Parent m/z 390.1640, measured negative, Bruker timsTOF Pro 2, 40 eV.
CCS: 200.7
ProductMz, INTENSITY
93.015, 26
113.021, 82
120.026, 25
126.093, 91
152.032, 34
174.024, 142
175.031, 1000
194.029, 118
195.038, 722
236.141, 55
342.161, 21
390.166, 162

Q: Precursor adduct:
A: [M-H]-
Q: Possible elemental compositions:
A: C21H27FNO3P (0.0 ppm), C15H29N5O3S2 (+0.2 ppm), C20H23F2N3O3 (+1.4 ppm), C20H26FN3O2S (-4.3 ppm), C13H28F2N3O6P (+7.4 ppm); 96 CHNOPSFCl formulas within 10 ppm
Q: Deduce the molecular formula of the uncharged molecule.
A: C20H23F2N3O3
Q: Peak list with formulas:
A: 236.141 C12H18N3O2-, 195.038 C9H5F2N2O-, 194.029 C9H4F2N2O-, 175.031 C9H4FN2O-, 174.024 C9H3FN2O-, 152.032 C8H4F2N-, 126.093 C7H12NO-, 113.021 C6H3F2-
Q: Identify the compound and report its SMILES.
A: CC(C)(C)C(=O)N1CCCC(C(=O)Nc2nc(-c3c(F)cccc3F)co2)C1
Q: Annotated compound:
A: N-[4-(2,6-difluorophenyl)-1,3-oxazol-2-yl]-1-(2,2-dimethylpropanoyl)piperidine-3-carboxamide
